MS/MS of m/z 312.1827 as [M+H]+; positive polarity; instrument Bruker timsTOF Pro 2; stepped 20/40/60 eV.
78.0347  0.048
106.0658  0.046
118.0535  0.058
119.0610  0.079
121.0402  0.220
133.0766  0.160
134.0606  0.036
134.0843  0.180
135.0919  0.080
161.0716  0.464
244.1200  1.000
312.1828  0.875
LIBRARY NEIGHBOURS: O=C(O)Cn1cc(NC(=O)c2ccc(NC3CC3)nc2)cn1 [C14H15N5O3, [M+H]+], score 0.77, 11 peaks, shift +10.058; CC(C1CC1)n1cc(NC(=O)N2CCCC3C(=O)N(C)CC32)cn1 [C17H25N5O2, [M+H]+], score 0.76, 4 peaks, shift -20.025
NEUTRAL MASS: 311.1746
FORMULA: C17H21N5O
FRAGMENTS: 244.1200 C12H14N5O+, 161.0716 C9H9N2O+, 135.0919 C8H11N2+, 134.0843 C8H10N2+, 133.0766 C8H9N2+, 121.0402 C6H5N2O+, 119.0610 C7H7N2+, 118.0535 C7H6N2+
NAME: 6-(cyclopropylamino)-N-[1-(1-cyclopropylethyl)-1H-pyrazol-4-yl]pyridine-3-carboxamide
SMILES: CC(C1CC1)n1cc(NC(=O)c2ccc(NC3CC3)nc2)cn1
